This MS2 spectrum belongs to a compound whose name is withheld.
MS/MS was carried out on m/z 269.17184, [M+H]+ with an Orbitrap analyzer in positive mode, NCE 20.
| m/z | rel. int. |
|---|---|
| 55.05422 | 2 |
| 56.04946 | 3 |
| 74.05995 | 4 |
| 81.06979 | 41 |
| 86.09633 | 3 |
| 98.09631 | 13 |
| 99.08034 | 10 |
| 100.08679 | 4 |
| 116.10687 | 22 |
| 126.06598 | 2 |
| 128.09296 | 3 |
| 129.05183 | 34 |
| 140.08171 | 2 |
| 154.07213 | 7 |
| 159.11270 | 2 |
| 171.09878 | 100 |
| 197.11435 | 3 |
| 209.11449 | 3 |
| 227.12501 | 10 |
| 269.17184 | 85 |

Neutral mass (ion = [M+H]+): 269.17184 - 1.0073 = 268.1646 Da.
Formula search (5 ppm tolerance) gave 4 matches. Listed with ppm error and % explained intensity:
C11H20N6O2 -0.8 ppm, 100%
C13H23F3O2 -1.7 ppm, 60%
C16H22F2O +2.6 ppm, 26%
C10H24N2O6 +4.2 ppm, 11%
Peak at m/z 116.10687: consistent with C6H14NO+ from C11H20N6O2, impossible for C13H23F3O2.
Going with C11H20N6O2 here - most fragments fit it, -0.8 ppm off, RDBE 5.
Taking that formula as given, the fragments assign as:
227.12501 C8H15N6O2+, loss of propene (C3H6)
171.09878 C5H11N6O+, loss of C6H10O
129.05183 C2H5N6O+, loss of C9H16O
116.10687 C6H14NO+, loss of C5H7N5O
99.08034 C6H11O+, loss of C5H10N6O
98.09631 C6H12N+, loss of C5H9N5O2
81.06979 C6H9+, loss of C5H12N6O2
Product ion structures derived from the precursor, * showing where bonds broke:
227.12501 *n1nnc(NC(=O)NC2CCOC2CC)n1
171.09878 *NC(=O)Nc1nnn(C(C)C)n1
129.05183 *NC(=O)Nc1nnn(*)n1
116.10687 *NC1CCOC1CC
Solution: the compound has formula C11H20N6O2 and SMILES CCC1OCCC1NC(=O)Nc1nnn(C(C)C)n1.
